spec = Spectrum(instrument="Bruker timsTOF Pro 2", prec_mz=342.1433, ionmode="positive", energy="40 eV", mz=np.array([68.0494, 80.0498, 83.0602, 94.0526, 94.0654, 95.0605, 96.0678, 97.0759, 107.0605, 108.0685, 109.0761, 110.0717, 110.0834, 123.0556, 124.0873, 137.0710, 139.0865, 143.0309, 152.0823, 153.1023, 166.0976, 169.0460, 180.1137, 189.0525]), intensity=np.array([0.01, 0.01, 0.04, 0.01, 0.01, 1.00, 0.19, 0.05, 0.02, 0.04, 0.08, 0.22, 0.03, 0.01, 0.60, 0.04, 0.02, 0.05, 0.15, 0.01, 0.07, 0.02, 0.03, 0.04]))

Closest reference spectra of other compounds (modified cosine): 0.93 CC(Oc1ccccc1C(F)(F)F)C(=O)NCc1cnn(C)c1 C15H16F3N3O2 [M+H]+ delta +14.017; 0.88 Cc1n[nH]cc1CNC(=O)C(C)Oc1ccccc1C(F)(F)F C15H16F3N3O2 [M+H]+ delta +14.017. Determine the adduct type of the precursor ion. [M+H]+. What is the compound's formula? C16H18F3N3O2. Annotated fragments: 166.0976 C8H12N3O+, 152.0823 C7H10N3O+, 124.0873 C6H10N3+, 110.0717 C5H8N3+, 109.0761 C6H9N2+, 97.0759 C5H9N2+, 96.0678 C5H8N2+, 95.0605 C5H7N2+. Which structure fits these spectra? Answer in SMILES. c1(CN(C)C(=O)C(C)Oc2ccccc2C(F)(F)F)cnn(C)c1.
